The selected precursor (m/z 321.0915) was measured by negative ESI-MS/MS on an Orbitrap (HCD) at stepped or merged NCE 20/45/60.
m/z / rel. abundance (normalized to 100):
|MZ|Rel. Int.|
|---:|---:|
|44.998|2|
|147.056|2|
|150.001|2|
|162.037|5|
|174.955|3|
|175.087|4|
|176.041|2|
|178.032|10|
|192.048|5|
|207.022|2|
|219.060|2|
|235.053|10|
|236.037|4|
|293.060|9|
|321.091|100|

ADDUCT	[M-H]-
FORMULA	C15H18N2O4S
SMILES	CNC(=O)c1c(NC(=O)C2=COCCO2)sc2c1CCCC2
